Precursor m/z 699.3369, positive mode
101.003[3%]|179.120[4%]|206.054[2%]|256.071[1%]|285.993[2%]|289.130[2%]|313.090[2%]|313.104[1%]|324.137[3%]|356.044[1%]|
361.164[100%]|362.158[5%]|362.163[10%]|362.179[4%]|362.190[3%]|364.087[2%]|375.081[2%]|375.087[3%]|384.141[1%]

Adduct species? [2M+Na]+. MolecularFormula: C19H22N4O2. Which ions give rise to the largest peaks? 361.164 C19H22N4NaO2+. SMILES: CCn1cc(C2OCCCC2NC(=O)c2cccc3cc[nH]c23)cn1. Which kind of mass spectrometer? Bruker timsTOF Pro 2. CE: 60 eV. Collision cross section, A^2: 253.9.
